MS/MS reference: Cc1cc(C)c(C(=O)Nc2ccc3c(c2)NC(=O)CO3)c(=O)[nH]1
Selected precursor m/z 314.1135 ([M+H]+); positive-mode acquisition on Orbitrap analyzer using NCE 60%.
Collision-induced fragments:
Tall, > 30 %	150.054 168.065 199.013 94.065 227.045
Medium, 5–30 %	53.038
Short, ≤ 5 %	42.034 58.065 172.003 86.096 122.059 67.054 93.057
